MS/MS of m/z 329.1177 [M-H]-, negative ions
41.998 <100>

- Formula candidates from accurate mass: C17H19ClN4O (+0.7 ppm), C9H23ClN6O3S (+2.7 ppm), C12H27O6PS (-4.9 ppm); 31 CHNOPSFCl formulas within 5 ppm
- From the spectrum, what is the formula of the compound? C17H19ClN4O
- Interpreted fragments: 41.998 CNO-
- Any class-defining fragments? 41.998 = cyanate
- Which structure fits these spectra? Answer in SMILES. Cn1nnc2c1CCC(NC(=O)C1CC1c1ccc(Cl)cc1)C2
- Which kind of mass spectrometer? Orbitrap ID-X
- Which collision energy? NCE 60%
